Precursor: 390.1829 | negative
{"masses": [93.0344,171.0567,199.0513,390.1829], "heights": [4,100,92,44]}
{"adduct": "[M-H]-", "neutral_mass": "391.1896", "formula": "C23H25N3O3", "fragments": "199.0513 C11H7N2O2-; 171.0567 C10H7N2O-; 93.0344 C6H5O-", "smiles": "O=C(CCc1nc2ccccc2c(=O)[nH]1)N1CCC(COc2ccccc2)CC1", "instrument": "Orbitrap ID-X", "collision_energy": "NCE 20/30/60 merged"}
